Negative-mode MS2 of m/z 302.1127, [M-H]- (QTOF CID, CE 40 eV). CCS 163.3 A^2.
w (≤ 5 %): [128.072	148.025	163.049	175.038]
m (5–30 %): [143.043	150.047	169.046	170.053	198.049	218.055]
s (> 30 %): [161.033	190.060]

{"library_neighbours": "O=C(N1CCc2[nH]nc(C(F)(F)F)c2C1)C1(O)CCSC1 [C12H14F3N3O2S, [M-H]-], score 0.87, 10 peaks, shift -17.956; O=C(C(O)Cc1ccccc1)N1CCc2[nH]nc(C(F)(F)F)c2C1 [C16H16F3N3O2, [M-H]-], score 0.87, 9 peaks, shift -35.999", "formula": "C13H16F3N3O2", "fragments": "198.049 C8H6F2N3O-, 190.060 C7H7F3N3-, 161.033 C6H4F3N2-", "smiles": "CC(O)(C(=O)N1CCc2[nH]nc(C(F)(F)F)c2C1)C1CC1"}
